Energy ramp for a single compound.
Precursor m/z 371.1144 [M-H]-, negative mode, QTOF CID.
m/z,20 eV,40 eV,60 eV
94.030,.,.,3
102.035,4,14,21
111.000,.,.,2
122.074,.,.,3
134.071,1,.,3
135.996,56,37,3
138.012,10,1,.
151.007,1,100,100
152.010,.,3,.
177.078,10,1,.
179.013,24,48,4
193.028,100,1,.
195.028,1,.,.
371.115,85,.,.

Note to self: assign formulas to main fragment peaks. 193.028 C8H6ClN4-, 179.013 C7H4ClN4-
From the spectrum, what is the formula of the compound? C16H17ClN8O
Structural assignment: Cc1nc2n(n1)CC(NC(=O)Cn1nnc(-c3ccc(Cl)cc3)n1)CC2
